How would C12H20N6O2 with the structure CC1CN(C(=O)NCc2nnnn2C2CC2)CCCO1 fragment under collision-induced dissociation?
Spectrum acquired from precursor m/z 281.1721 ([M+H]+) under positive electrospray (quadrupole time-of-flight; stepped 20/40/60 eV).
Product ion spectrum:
**> 30 %** 116.1076 [C6H14NO+], 142.0871 [C7H12NO2+], 166.0732 [C6H8N5O+]
**5–30 %** 83.0243 [C3H3N2O+], 84.0448 [C4H6NO+], 86.0604 [C4H8NO+], 98.0969 [C6H12N+], 114.0919 [C6H12NO+], 123.0556 [C6H7N2O+], 281.1724 [C12H21N6O2+]
**≤ 5 %** 72.0812 [C4H10N+], 171.1128 [C8H15N2O2+]
CCS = 163.5
